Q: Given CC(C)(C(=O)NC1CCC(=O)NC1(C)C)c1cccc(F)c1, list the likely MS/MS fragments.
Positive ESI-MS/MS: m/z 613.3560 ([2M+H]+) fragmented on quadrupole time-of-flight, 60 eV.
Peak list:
above 30% of base peak: 137.0763 [C9H10F+] 126.0915 [C7H12NO+] | 5-30%: 125.1073 [C7H13N2+] 143.1182 [C7H15N2O+] 109.0444 [C7H6F+] 182.0969 [C13H12N+] | below 5%: 84.0813 [C5H10N+]
CCS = 250.9
